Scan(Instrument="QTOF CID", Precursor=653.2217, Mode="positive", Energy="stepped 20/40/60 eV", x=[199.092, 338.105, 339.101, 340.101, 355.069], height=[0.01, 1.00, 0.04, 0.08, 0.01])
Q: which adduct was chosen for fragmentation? [2M+Na]+
Deduce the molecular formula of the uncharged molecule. C15H17N5OS
Assign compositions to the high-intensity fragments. 338.105 C15H17N5NaOS+
